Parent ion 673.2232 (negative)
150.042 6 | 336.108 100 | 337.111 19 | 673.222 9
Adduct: [2M-H]-
Formula: C15H14F3N5O
Fragments: 336.108 C15H13F3N5O-; 150.042 C5H4N5O-
Smiles: CC(CNc1nc(=O)c2cn[nH]c2[nH]1)c1ccc(C(F)(F)F)cc1
Name: 6-({2-[4-(trifluoromethyl)phenyl]propyl}amino)-1H,4H,7H-pyrazolo[3,4-d]pyrimidin-4-one
Instrument: Bruker timsTOF Pro 2
Collision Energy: 20 eV
Ccs: 250.4
